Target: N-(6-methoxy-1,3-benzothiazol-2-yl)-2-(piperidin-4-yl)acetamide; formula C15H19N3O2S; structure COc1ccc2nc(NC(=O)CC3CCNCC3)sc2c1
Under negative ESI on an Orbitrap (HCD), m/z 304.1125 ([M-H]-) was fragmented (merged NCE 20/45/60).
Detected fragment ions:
304.1125:100 = C15H18N3O2S-
164.0043:51 = C7H4N2OS-
289.0888:50 = C14H15N3O2S-
190.9914:45 = C8H3N2O2S-
162.9965:32 = C7H3N2OS-
179.0278:11 = C8H7N2OS-
57.9752:10
135.9855:7
